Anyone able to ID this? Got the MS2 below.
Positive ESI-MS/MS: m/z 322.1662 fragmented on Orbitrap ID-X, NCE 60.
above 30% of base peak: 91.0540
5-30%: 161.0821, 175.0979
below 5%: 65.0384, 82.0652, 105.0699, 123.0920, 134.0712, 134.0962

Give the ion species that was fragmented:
[M+H]+
Determine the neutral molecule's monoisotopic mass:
321.1590
State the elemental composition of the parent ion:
C18H20N5O+
Major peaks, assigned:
175.0979 C9H11N4+, 161.0821 C8H9N4+, 91.0540 C7H7+
Fragment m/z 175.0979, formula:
C9H11N4+
Which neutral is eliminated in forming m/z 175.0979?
C9H9NO
Indicative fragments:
91.0540 = benzyl/tropylium
Top-ranked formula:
C18H19N5O
What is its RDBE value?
12
Which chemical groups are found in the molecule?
lactam; aniline nitrogen; benzene ring; pyridine; piperazine; imidazole
Canonical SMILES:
Cn1c(N2CCN(Cc3ccccc3)C(=O)C2)nc2cccnc21
